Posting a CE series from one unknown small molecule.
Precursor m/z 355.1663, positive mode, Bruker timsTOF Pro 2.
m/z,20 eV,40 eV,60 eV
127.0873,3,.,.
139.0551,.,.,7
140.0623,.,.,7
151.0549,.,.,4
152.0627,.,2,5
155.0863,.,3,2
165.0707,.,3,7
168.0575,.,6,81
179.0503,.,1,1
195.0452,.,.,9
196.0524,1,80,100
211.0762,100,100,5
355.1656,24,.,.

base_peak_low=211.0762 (C14H11O2+); base_peak_high=196.0524 (C13H8O2+)
What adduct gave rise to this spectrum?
[M+H]+
Identify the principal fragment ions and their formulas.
211.0762 C14H11O2+, 196.0524 C13H8O2+, 168.0575 C12H8O+
Formula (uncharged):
C20H22N2O4
Identify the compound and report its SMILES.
COc1ccccc1-c1ccccc1C(=O)N1CC(O)C(CC(N)=O)C1
